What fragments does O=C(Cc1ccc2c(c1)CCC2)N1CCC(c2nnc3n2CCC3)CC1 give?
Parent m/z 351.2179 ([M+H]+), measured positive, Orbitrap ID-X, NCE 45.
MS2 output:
strong (>30%): 193.145 [C10H17N4+]
medium (5-30%): 333.208 [C21H25N4+] 131.085 [C10H11+]
weak (<5%): 351.219 [C21H27N4O+] 191.129 [C10H15N4+] 176.118 [C10H14N3+] 110.071 [C5H8N3+]
